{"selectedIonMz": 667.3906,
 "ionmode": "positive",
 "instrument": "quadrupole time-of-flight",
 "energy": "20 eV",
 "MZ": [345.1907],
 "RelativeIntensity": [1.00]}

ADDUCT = [2M+Na]+
FORMULA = C16H26N4O3
FRAGMENTS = 345.1907 C16H26N4NaO3+
